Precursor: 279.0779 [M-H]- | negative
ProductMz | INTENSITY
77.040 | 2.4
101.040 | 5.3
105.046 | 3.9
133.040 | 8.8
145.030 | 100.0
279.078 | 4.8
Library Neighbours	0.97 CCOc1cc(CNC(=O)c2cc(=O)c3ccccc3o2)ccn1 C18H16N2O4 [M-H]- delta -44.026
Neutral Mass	280.0848
Formula	C16H12N2O3
Fragments	145.030 C9H5O2-, 133.040 C7H5N2O-, 105.046 C6H5N2-, 101.040 C8H5-
Groups	amide; benzene ring; pyridine
Smiles	O=C(NCc1ccncc1)c1cc(=O)c2ccccc2o1
Instrument	Bruker timsTOF Pro 2
Collision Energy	20/40/60 eV combined
Ccs	167.8
